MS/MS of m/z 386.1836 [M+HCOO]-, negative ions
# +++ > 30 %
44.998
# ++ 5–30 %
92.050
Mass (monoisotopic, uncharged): 341.1852. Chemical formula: C18H23N5O2. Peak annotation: 92.050 C6H6N-. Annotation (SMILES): CCCOc1nccnc1N1CCC(NC(=O)Cc2cccnc2)C1. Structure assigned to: N-[1-(3-PROPOXYPYRAZIN-2-YL)PYRROLIDIN-3-YL]-2-(PYRIDIN-3-YL)ACETAMIDE. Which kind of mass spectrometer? Orbitrap ID-X. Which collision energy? NCE 60.
